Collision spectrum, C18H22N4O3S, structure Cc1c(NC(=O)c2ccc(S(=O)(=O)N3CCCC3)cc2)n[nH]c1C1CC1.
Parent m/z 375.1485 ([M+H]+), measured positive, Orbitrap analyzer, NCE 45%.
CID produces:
MID (5 to 30%): 222.103 238.053 240.113. HIGH (over 30%): 70.065 174.091 188.118 214.097 223.110 224.118 241.121 293.176 357.137.
